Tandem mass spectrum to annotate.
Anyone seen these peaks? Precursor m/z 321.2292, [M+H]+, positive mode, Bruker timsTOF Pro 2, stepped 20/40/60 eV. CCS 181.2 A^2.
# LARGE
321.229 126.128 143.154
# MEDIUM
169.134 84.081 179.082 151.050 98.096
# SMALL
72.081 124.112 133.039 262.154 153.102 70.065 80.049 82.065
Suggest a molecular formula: C17H28N4O2. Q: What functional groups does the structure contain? tertiary amine, urea, pyridine, piperidine. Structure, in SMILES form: CCCN1CCC(NC(=O)NCc2ccnc(OCC)c2)CC1.
